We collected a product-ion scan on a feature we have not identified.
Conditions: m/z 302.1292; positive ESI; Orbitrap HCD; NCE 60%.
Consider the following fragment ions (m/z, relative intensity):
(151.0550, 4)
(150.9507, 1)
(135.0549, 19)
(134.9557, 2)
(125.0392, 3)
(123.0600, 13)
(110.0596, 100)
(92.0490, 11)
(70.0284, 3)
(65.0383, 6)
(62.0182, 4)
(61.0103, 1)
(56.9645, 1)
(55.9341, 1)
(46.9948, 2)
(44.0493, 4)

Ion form [M+H]+; neutral M computed as 302.1292 - 1.0073 = 301.1219.
Mass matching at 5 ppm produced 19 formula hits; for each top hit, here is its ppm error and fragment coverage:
C19H15N3O +1.4 ppm, 81%
C16H16FN3O2 -2.4 ppm, 93%
C9H13F2N9O +2.7 ppm, 93%
C11H19N5O3S +3.5 ppm, 85%
The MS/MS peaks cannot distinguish C16H16FN3O2 from C9H13F2N9O. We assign C16H16FN3O2 (-2.4 ppm error, RDBE 10).
Fragments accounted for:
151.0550 C9H8FO+, loss of C7H9N3O
135.0549 C7H7N2O+, loss of C9H10FNO
123.0600 C8H8F+, loss of C8H9N3O2
92.0490 C6H6N+, loss of C10H11FN2O2
65.0383 C5H5+, loss of C11H12FN3O2
44.0493 C2H6N+, loss of C14H11FN2O2
Each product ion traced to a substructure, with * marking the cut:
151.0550 *CCOc1cccc(F)c1C*
135.0549 *C(=O)NCc1ccccn1
92.0490 *Cc1ccccn1
Structure: O=C(NCc1ccccn1)N1CCOc2cccc(F)c2C1 (C16H16FN3O2).
